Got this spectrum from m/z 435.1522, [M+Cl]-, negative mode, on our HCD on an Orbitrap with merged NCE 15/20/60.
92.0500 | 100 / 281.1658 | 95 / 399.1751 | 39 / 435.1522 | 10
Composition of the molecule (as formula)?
C22H28N2O3S
Detected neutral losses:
ClH (hydrogen chloride) to 399.1751
What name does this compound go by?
1-(4-tert-butylbenzyl)-1-(1,1-dioxidotetrahydrothiophen-3-yl)-3-phenylurea
Structure, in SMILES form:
CC(C)(C)c1ccc(CN(C(=O)Nc2ccccc2)C2CCS(=O)(=O)C2)cc1
